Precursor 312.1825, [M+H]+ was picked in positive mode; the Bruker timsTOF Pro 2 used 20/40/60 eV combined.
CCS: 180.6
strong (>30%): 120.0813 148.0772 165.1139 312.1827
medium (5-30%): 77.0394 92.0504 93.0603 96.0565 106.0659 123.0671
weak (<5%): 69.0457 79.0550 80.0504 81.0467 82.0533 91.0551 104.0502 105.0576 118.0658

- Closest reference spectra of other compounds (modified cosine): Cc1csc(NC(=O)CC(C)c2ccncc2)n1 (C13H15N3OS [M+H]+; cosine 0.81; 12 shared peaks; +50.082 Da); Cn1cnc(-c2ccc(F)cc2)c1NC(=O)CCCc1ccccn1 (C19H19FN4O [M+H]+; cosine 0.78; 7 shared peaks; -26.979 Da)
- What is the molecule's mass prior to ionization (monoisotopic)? 311.1746
- Determine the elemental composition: C17H21N5O
- Main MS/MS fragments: 165.1139 C8H13N4+; 123.0671 C5H7N4+; 120.0813 C8H10N+; 106.0659 C7H8N+; 77.0394 C6H5+
- Can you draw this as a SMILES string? Cc1cncc(CCc2nc(-c3cn(C)nc3C(C)C)no2)c1
